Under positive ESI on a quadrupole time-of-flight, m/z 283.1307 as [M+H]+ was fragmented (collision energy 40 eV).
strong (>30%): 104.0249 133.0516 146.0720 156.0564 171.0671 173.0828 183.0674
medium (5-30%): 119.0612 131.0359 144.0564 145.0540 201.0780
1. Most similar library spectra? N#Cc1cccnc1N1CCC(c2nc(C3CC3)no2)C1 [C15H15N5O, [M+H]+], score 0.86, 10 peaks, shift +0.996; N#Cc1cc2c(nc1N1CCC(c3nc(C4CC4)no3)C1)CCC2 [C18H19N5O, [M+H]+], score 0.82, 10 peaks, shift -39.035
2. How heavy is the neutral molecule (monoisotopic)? 282.1229
3. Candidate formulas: C14H14N6O (+1.8 ppm), C19H16F2 (+5.0 ppm), C10H22N2O5S (-5.4 ppm), C13H18N2O5 (+6.6 ppm); 26 CHNOPSFCl formulas within 10 ppm
4. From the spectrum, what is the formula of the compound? C14H14N6O
5. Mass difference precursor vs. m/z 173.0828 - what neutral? C5H6N2O
6. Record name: 3-[3-(3-cyclopropyl-1,2,4-oxadiazol-5-yl)pyrrolidin-1-yl]pyrazine-2-carbonitrile
7. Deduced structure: N#Cc1nccnc1N1CCC(c2nc(C3CC3)no2)C1
